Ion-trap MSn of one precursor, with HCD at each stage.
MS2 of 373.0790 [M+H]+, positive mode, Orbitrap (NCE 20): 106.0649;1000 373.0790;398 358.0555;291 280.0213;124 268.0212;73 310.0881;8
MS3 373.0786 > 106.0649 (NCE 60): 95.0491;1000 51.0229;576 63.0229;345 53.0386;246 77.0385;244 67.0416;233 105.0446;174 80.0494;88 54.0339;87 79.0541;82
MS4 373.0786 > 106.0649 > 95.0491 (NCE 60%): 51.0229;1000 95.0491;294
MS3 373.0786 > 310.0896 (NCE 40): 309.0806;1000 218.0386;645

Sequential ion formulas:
C17H17N4O2S2+ -(C10H9N3O2S2)-> C7H8N+
C17H17N4O2S2+ -(CH3OS)-> C16H14N4OS+
Give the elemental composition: C17H16N4O2S2. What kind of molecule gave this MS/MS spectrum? Thienopyrroles. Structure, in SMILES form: Cn1c2cc([S+](C)[O-])sc2c2cnn(Cc3cccc(N)c3)c(=O)c21.
